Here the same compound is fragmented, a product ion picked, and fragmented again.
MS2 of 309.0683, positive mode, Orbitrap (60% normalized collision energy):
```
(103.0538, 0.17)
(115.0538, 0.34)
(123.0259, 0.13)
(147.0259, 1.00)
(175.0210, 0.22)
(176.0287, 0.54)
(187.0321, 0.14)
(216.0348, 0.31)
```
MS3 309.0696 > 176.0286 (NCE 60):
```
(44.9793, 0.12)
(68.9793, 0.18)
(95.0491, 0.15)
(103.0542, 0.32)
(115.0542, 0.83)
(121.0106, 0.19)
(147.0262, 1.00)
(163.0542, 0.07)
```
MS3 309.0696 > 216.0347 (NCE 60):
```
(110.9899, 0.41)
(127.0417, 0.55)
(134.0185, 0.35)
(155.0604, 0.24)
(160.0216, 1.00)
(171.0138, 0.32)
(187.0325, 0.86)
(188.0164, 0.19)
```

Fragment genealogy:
C17H13N2O2S+ -(C7H5N2O)-> C10H8OS+
Adduct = [M+H-H2O]+
Formula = C17H14N2O3S
Smiles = OC(CNc1nc2ccccc2o1)c1ccc(-c2ccco2)s1
